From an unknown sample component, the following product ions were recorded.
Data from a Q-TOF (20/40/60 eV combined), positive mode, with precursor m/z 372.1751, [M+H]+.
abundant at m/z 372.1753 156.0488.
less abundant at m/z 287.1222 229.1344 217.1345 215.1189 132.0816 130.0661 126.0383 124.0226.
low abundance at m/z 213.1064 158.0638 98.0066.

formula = C20H25N3O2S
smiles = C(COC)c1ncc(CN2Cc3ccccc3CC2C(=O)NC2CC2)s1
